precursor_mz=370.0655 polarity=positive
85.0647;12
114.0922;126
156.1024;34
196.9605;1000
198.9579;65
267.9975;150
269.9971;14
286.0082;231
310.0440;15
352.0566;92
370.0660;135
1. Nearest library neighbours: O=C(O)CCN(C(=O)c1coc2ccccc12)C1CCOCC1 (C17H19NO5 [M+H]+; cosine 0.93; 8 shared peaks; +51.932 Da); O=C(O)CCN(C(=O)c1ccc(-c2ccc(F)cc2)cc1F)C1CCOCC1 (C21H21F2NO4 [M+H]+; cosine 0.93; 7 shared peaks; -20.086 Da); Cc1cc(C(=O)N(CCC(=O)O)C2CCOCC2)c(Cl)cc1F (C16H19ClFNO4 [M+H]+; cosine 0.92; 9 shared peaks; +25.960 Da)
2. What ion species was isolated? [M+H]+
3. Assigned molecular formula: C16H20BrNO4
4. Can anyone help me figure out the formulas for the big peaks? 352.0566 C16H19BrNO3+; 286.0082 C11H13BrNO3+; 267.9975 C11H11BrNO2+; 196.9605 C8H6BrO+; 156.1024 C8H14NO2+; 114.0922 C6H12NO+
5. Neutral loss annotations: H2O (water) to 352.0566
6. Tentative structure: c1cc(C)c(Br)cc1C(=O)N(CCC(=O)O)C1CCOCC1
7. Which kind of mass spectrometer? Bruker timsTOF Pro 2
8. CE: 20 eV
9. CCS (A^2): 175.8
